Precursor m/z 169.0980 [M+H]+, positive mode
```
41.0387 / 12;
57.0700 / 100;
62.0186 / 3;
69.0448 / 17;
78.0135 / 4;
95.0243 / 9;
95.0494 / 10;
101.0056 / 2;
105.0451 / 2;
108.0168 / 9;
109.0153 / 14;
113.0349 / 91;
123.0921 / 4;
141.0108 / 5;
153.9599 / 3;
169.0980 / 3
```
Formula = C8H12N2O2
Instrument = Orbitrap ID-X
Collision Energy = NCE 30
